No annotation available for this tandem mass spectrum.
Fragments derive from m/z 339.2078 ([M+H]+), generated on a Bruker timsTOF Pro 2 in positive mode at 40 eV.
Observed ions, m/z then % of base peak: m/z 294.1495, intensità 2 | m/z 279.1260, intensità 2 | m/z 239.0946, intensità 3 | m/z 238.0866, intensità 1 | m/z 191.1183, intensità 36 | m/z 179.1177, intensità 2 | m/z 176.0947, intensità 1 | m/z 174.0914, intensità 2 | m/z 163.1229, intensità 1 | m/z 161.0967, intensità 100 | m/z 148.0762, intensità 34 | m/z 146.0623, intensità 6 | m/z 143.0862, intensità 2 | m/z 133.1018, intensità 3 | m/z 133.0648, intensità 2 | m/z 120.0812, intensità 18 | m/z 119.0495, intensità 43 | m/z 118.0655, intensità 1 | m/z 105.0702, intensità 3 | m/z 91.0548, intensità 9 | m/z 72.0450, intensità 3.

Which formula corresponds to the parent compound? C21H26N2O2. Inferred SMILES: Cc1ccc(NCc2cccc3c2OC(C)(C)C3)cc1C(=O)N(C)C.
